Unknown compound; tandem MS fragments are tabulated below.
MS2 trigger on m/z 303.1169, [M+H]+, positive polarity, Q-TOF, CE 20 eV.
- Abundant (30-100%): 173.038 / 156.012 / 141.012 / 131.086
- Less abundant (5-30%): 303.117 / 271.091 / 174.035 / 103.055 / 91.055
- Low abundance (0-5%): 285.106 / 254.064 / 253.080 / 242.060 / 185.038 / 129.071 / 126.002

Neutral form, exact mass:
302.1089
Can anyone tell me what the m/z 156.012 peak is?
C6H6NO2S+
Characteristic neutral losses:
CH4O (methanol) to 271.091
What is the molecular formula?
C16H18N2O2S
Which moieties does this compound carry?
amide; methoxy; benzene ring; thiazole
Resolved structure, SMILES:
COCc1nc(C(=O)NCC2(c3ccccc3)CC2)cs1
